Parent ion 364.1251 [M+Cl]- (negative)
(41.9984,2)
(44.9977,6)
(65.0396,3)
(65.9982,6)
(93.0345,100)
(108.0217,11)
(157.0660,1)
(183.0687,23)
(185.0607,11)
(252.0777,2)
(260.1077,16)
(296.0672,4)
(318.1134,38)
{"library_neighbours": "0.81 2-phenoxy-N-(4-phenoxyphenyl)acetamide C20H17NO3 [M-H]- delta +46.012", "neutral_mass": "329.1562", "formula": "C18H23N3OS", "fragments": "65.9982 C3NO-; 65.0396 C5H5-", "diagnostic_ions": "41.9984 = cyanate", "smiles": "O=C(NCc1ccccc1)NCC(c1ccsc1)N1CCCC1", "instrument": "Orbitrap ID-X, MSn scans merged into one pseudo-MS2", "collision_energy": "stepped or merged NCE 15/20/40/60"}
